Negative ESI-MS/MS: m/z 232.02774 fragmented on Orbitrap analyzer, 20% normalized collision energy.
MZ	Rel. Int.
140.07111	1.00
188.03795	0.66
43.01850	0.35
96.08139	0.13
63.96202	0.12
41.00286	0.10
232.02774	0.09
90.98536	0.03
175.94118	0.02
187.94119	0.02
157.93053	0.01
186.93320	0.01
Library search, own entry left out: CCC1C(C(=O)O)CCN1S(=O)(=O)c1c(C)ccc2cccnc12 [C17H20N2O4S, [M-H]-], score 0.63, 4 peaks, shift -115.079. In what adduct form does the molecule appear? [M-H]-. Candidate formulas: C5H9F2NO7 (+1.3 ppm), C10H8N3O2P (-1.7 ppm), C9H12FNOS2 (+2.5 ppm), C8H11NO5S (-3.3 ppm), C6H5F2N5O3 (-4.4 ppm); 8 CHNOPSFCl formulas within 5 ppm. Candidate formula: C8H11NO5S. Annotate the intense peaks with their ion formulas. 188.03795 C7H10NO3S-, 140.07111 C7H10NO2-, 43.01850 C2H3O-. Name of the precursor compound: Sulbactam. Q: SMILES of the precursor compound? O=C1CC2N1C(C(=O)O)C(C)(C)S2(=O)=O.
